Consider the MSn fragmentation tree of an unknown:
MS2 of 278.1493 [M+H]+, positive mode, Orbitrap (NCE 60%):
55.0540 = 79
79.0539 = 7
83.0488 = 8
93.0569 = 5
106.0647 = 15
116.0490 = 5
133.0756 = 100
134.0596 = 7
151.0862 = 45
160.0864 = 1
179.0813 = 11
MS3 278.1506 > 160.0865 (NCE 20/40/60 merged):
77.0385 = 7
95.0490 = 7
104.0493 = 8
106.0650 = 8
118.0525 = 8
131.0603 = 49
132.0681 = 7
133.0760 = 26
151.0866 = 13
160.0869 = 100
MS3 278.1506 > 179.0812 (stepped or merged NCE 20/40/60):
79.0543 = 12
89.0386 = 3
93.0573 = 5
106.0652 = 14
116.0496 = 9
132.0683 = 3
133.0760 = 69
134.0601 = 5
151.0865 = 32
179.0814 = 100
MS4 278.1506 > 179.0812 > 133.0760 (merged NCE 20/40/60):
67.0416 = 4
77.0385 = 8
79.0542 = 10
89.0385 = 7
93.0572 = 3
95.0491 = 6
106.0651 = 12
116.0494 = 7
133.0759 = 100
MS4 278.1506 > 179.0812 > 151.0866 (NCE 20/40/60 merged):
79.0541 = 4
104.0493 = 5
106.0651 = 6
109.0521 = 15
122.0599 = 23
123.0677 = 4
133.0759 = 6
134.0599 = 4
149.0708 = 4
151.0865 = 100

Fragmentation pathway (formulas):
C14H20N3O3+ -(C5H10O3)-> C9H10N3+
C14H20N3O3+ -(C5H9NO)-> C9H11N2O2+ -(CH2O2)-> C8H9N2+
C14H20N3O3+ -(C5H9NO)-> C9H11N2O2+ -(CO)-> C8H11N2O+
Formula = C14H19N3O3
Smiles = CCC(CNC(=O)c1ccc2c(n1)CNCC2)C(=O)O
